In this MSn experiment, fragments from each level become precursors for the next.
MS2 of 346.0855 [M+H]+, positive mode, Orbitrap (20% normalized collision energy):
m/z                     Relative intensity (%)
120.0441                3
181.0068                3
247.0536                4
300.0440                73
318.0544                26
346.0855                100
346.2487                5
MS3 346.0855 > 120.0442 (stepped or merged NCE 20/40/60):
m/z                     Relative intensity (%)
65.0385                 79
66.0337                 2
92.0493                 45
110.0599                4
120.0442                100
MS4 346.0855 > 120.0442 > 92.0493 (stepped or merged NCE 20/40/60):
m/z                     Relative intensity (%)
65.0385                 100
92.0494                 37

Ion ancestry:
C16H16N3O4S+ -(C9H10N2O3S)-> C7H6NO+ -(CO)-> C6H6N+
FORMULA	C16H15N3O4S
SMILES	CCOC(=O)c1ccc(NS(=O)(=O)c2c[nH]c3ncccc23)cc1
